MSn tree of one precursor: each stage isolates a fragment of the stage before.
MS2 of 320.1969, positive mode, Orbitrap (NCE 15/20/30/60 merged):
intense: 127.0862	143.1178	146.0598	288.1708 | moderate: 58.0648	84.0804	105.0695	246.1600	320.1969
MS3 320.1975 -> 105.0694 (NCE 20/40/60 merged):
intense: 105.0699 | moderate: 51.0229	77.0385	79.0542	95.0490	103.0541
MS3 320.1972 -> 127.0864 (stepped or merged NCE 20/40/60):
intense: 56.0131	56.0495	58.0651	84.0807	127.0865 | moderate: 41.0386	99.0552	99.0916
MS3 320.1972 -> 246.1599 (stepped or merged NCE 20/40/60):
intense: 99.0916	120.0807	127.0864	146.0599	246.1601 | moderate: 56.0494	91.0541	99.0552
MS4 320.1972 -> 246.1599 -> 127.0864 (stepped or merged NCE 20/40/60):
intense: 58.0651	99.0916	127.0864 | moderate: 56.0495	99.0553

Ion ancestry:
C17H26N3O3+ -(C9H17N3O3)-> C8H9+
C17H26N3O3+ -(C11H15NO2)-> C6H11N2O+
C17H26N3O3+ -(C3H6O2)-> C14H20N3O+ -(C8H9N)-> C6H11N2O+
Question: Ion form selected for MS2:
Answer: [M+H]+
Question: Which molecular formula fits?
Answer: C17H25N3O3
Question: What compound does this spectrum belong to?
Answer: 4-acetyl-N-{[2-(methoxymethyl)phenyl]methyl}-1,4-diazepane-1-carboxamide
Question: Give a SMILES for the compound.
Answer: COCc1ccccc1CNC(=O)N1CCCN(C(C)=O)CC1
